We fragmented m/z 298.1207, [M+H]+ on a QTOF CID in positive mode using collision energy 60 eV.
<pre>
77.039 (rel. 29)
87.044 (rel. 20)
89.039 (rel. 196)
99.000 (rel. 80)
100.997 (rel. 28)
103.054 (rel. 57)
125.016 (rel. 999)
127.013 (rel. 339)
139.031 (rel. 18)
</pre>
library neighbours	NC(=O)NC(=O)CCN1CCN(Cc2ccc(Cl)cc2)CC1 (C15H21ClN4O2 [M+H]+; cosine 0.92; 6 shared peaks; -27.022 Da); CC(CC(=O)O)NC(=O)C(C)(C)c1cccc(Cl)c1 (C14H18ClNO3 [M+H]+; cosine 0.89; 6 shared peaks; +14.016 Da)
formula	C15H20ClNO3
fragments	125.016 C7H6Cl+; 89.039 C7H5+
groups	amide, benzene ring, aryl chloride
smiles	CC(C)C(NC(=O)C1COCCO1)c1ccccc1Cl
name	N-[1-(2-chlorophenyl)-2-methylpropyl]-1,4-dioxane-2-carboxamide
